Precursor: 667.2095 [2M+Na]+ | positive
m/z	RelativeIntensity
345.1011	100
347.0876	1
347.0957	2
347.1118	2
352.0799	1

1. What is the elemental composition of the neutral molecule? C14H18N4O3S
2. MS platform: Bruker timsTOF Pro 2
3. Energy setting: 20/40/60 eV combined
4. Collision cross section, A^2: 239.0
